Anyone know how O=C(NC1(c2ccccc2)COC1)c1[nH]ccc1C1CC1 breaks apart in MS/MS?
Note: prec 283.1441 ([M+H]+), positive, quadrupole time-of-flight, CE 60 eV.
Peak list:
peaks:
  77.0397: 100  # C6H5+
  78.0348: 7  # C5H4N+
  79.0553: 68  # C6H7+
  80.0500: 11  # C5H6N+
  91.0549: 26  # C7H7+
  103.0550: 31  # C8H7+
  104.0502: 6  # C7H6N+
  105.0457: 7  # C6H5N2+
  105.0574: 4  # C7H7N+
  105.0705: 14  # C8H9+
  106.0297: 5  # C6H4NO+
  106.0660: 39  # C7H8N+
  115.0548: 15  # C9H7+
  117.0583: 6  # C8H7N+
